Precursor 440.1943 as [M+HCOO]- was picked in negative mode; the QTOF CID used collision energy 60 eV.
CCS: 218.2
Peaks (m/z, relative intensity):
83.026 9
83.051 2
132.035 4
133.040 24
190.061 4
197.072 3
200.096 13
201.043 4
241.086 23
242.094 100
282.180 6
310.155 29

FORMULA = C21H25N5O3
SMILES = Cc1nc(C2(NC(=O)c3ccc4c(c3)[nH]c(=O)n4C3CCCC3)CCCC2)no1
